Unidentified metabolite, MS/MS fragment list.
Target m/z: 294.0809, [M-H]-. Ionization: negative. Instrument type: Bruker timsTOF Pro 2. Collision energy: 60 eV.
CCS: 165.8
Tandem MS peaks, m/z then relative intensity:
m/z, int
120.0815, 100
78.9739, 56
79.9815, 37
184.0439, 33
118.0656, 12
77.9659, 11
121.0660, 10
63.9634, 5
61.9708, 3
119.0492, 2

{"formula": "C14H17NO4S", "smiles": "O=C(O)C1C=CC(NS(=O)(=O)c2ccc(C)c(C)c2)C1"}
